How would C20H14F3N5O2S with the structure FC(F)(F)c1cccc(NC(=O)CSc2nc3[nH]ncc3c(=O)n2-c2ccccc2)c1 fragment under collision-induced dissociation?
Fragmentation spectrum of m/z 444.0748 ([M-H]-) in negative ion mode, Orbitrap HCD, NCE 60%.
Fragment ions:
57.9751 : 11 CNS-
65.0139 : 22
107.0357 : 5 C4H3N4-
108.0197 : 24
109.0112 : 7
117.0452 : 15
123.9968 : 10
168.0559 : 6
183.0668 : 10
185.0323 : 10
199.0242 : 5
211.0616 : 21
227.0565 : 28
236.0683 : 6
243.0335 : 100 C11H7N4OS-
370.0912 : 12
